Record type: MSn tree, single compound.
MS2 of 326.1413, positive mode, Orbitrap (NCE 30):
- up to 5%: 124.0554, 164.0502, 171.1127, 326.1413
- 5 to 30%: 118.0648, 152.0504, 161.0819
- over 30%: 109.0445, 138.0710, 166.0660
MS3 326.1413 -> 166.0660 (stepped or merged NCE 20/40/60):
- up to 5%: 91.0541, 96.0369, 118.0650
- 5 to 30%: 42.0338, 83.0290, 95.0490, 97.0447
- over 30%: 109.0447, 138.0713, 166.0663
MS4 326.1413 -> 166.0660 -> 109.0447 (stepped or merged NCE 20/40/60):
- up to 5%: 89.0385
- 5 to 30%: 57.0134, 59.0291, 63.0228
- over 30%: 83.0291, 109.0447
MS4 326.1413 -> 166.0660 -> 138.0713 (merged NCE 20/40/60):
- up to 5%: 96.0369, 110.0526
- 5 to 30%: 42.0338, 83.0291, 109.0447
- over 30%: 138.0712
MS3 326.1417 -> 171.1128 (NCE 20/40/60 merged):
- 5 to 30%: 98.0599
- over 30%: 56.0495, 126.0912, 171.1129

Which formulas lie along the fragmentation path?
C17H17FN5O+ -(C8H8N4)-> C9H9FNO+ -(C2H3NO)-> C7H6F+
C17H17FN5O+ -(C8H8N4)-> C9H9FNO+ -(CO)-> C8H9FN+
Q: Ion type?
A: [M+H]+
Q: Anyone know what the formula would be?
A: C17H16FN5O
Q: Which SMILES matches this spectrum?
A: Cc1ccc(-c2nnn(CC(=O)N(C)c3ccc(F)cc3)n2)cc1
